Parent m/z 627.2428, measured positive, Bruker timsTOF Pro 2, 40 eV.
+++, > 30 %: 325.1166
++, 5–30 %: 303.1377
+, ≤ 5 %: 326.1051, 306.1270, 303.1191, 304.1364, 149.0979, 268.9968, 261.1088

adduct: [2M+Na]+
formula: C16H18N2O4
precursor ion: C32H36N4NaO8+
groups: amide, imide, benzene ring
smiles: Cc1cccc(OCC(=O)N(C2CC2)C2CC(=O)NC2=O)c1
name: N-cyclopropyl-N-(2,5-dioxopyrrolidin-3-yl)-2-(3-methylphenoxy)acetamide
